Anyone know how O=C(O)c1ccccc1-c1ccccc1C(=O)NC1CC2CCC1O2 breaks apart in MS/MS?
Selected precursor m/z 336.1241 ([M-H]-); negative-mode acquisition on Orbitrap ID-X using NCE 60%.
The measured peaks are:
```text
41.003/0.04
41.998/1.00
43.019/0.03
61.988/0.04
93.034/0.08
97.016/0.03
179.050/0.06
197.060/0.08
```
